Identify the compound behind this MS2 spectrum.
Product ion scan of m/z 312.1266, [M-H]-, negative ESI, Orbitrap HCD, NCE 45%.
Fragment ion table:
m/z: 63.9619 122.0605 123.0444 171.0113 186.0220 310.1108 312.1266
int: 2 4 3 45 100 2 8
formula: C15H23NO4S
smiles: COc1cccc(S(=O)(=O)NCC(O)C2CCCCC2)c1
